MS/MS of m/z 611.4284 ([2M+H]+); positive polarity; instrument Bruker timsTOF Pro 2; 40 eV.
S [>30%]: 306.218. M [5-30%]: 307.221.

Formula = C17H27N3O2
